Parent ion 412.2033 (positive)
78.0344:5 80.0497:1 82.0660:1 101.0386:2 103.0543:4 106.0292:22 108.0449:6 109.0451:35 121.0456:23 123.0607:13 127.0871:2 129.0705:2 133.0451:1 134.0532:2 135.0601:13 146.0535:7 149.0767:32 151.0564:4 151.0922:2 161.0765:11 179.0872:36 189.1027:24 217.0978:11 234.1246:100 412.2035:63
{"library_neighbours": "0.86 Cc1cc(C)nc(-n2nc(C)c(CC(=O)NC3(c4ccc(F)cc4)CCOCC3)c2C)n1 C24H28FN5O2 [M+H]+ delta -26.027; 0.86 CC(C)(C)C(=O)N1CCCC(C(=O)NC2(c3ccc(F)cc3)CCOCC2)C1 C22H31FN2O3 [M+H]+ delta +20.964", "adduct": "[M+H]+", "neutral_mass": "411.1958", "candidate_formulas": "C23H26FN3O3 (+0.5 ppm), C15H31ClFN7OS (-5.6 ppm), C18H32F3N3S2 (-7.2 ppm), C13H30N7O6P (-8.5 ppm); 93 CHNOPSFCl formulas within 10 ppm", "formula": "C23H26FN3O3", "precursor_ion": "C23H27FN3O3+", "fragments": "189.1027 C11H13N2O+; 179.0872 C11H12FO+; 149.0767 C10H10F+; 121.0456 C8H6F+; 109.0451 C7H6F+", "diagnostic_ions": "109.0451 = fluorobenzyl", "smiles": "O=C(NC1(c2ccc(F)cc2)CCOCC1)C1CCN(C(=O)c2cccnc2)CC1", "name": "N-[4-(4-fluorophenyl)oxan-4-yl]-1-(pyridine-3-carbonyl)piperidine-4-carboxamide", "instrument": "Bruker timsTOF Pro 2", "collision_energy": "stepped 20/40/60 eV", "ccs": "191.8"}
